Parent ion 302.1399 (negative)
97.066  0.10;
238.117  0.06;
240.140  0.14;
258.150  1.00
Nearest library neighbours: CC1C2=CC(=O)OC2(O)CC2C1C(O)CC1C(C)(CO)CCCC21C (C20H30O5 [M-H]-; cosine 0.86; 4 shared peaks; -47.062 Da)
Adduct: [M-H]-
Which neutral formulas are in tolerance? C17H21NO4 (+0.4 ppm), C9H23ClFN5O3 (-0.6 ppm), C10H21N7O2S (-1.9 ppm), C18H17N5 (-4.0 ppm), C9H22FN3O7 (+9.9 ppm); 23 CHNOPSFCl formulas within 10 ppm
Which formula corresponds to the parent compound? C17H21NO4
Fragment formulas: 258.150 C16H20NO2-, 240.140 C16H18NO-, 97.066 C6H9O-
In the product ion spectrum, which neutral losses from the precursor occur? CO2 (carbon dioxide) to 258.150
What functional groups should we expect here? carboxylic acid, amide, benzene ring
Compound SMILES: CCC(NC(=O)C1CC2CCC1O2)(C(=O)O)c1ccccc1
MS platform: Bruker timsTOF Pro 2
Which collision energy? 20/40/60 eV combined
Collision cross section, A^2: 249.6
